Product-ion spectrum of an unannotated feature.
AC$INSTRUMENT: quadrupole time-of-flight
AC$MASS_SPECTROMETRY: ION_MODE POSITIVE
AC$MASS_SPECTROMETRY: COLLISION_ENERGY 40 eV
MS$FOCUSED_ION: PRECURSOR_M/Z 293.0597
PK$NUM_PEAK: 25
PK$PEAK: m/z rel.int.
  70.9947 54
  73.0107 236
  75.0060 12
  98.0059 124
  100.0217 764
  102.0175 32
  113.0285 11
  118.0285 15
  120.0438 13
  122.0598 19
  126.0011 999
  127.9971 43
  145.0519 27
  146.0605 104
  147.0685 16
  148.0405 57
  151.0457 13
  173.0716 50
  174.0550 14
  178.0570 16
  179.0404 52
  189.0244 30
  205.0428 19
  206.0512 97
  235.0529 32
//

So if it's [M+H]+, the molecule itself is 293.0597 - 1.0073 = 292.0524 Da.
Formula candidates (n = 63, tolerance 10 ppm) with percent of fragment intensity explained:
C10H13FN2O5S -1.7 ppm, 98%
C13H12N2O4S +2.2 ppm, 100%
C11H14F2N2OS2 +3.0 ppm, 91%
C8H13ClN6O2S +5.1 ppm, 98%
C11H9FN6OS -6.3 ppm, 98%
With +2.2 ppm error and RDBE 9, C13H12N2O4S fits the fragments better than the alternatives.
My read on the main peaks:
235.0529 C11H11N2O2S+, loss of C2H2O2
206.0512 C10H10N2OS+, loss of C3H3O3
148.0405 C8H6NO2+, loss of C5H7NO2S
126.0011 C5H4NOS+, loss of C8H9NO3
100.0217 C4H6NS+, loss of C9H7NO4
98.0059 C4H4NS+, loss of C9H9NO4
Structure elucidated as C(Oc1cccc(NC(=O)c2scnc2C)c1)C(=O)O; its formula is C13H12N2O4S.
